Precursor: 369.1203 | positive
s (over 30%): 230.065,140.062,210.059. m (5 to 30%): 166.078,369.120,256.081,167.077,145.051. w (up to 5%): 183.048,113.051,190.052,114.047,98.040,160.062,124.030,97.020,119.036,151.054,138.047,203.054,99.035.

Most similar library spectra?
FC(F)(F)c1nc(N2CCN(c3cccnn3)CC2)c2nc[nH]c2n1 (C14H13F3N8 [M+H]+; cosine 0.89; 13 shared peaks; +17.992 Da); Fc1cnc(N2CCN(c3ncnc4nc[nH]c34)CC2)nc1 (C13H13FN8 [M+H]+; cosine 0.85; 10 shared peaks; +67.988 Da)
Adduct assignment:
[M+H]+
Possible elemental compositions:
C11H21F5N4S2 (+0.7 ppm), C14H12F4N8 (+2.5 ppm), C13H25ClN4O2S2 (+6.2 ppm); 125 CHNOPSFCl formulas within 10 ppm
Proposed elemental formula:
C14H12F4N8
Main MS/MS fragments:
256.081 C10H9F3N5+; 230.065 C8H7F3N5+; 210.059 C8H6F2N5+; 166.078 C8H9FN3+; 140.062 C6H7FN3+
SMILES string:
Fc1cnc(N2CCN(c3nc(C(F)(F)F)nc4[nH]cnc34)CC2)nc1
Instrument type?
Bruker timsTOF Pro 2
CE:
40 eV
Collision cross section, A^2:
179.9
